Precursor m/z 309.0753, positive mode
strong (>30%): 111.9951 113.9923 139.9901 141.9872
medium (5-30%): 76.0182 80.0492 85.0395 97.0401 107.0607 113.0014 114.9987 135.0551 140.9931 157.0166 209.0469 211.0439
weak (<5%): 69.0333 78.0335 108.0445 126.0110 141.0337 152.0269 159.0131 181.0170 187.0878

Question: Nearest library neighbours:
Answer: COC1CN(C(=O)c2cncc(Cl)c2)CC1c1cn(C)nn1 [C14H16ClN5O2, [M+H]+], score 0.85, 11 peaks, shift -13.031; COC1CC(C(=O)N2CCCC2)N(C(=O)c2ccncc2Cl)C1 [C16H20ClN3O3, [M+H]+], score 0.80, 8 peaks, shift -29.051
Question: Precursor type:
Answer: [M+H]+
Question: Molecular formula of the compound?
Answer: C13H13ClN4O3
Question: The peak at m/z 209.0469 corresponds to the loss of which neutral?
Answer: C3H4N2O2
Question: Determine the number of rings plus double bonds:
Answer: 9
Question: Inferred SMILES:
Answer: Clc1cncc(C(=O)NC2COCC2Oc2cn[nH]c2)c1
Question: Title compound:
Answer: 5-chloro-N-[(3S,4S)-4-(1H-pyrazol-4-yloxy)oxolan-3-yl]pyridine-3-carboxamide
Question: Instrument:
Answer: Bruker timsTOF Pro 2
Question: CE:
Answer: 40 eV
Question: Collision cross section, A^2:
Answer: 172.2
